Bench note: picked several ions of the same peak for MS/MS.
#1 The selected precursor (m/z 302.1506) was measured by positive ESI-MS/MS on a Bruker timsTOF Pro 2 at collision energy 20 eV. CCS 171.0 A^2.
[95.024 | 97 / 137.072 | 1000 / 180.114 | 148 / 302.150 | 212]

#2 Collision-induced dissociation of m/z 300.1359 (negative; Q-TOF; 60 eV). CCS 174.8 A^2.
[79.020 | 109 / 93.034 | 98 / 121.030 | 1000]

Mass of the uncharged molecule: 301.1433 from 302.1506 as [M+H]+; 301.1432 from 300.1359 as [M-H]-.
Q: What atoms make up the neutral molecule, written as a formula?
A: C16H19N3O3
Q: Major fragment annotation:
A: from the [M+H]+ precursor, 180.114 C9H14N3O+, 137.072 C7H9N2O+, 95.024 C4H3N2O+
Q: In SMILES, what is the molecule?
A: CC(C)n1cc(C(=O)N2CCOc3cc(O)ccc3C2)cn1
